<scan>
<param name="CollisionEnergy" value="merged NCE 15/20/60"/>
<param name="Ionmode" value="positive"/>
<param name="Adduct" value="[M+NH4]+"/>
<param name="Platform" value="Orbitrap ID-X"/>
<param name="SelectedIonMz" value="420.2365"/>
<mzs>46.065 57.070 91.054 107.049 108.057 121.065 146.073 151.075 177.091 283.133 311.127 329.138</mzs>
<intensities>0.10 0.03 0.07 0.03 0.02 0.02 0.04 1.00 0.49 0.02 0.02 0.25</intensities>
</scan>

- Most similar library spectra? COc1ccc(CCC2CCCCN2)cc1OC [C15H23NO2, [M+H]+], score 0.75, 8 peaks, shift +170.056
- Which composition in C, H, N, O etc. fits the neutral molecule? C23H30O6
- Structure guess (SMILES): COc1ccc(CCC(O)c2cccc(OCC(=O)OC(C)(C)C)c2)cc1OC
